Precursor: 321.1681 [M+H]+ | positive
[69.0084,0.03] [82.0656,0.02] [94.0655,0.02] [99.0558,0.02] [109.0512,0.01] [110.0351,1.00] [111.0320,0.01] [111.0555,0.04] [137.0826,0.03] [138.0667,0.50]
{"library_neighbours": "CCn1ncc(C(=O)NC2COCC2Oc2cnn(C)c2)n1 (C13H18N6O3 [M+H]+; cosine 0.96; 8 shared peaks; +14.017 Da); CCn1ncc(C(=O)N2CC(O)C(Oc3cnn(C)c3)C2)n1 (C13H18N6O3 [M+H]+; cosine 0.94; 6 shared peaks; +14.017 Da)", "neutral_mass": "320.1597", "candidate_formulas": "C14H20N6O3 (+3.5 ppm), C8H22F2N6O5 (-3.6 ppm), C11H21F5N4O (-8.5 ppm), C14H23ClF2N4 (+9.0 ppm); 33 CHNOPSFCl formulas within 10 ppm", "formula": "C14H20N6O3", "fragments": "138.0667 C6H8N3O+; 137.0826 C6H9N4+; 111.0555 C5H7N2O+; 110.0351 C4H4N3O+", "smiles": "O=C(NC1COCC1Oc1cnn(C)c1)c1nn(CC)nc1C", "instrument": "Bruker timsTOF Pro 2", "collision_energy": "60 eV"}
